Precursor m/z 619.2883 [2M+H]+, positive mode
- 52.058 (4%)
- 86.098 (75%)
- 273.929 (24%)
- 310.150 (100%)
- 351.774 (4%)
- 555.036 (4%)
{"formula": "C16H23NO3S", "rdbe": "6", "smiles": "CCN(C(=O)Cc1ccc(S(=O)(=O)C(C)C)cc1)C1CC1", "name": "N-cyclopropyl-N-ethyl-2-[4-(propane-2-sulfonyl)phenyl]acetamide", "instrument": "Bruker timsTOF Pro 2", "collision_energy": "40 eV", "ccs": "240.0"}
